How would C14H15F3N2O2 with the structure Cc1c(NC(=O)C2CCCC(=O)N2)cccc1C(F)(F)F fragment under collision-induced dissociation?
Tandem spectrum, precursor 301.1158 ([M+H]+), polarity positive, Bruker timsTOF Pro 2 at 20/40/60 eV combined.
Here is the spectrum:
70.065 (9), 98.060 (100), 281.111 (5), 301.116 (32)
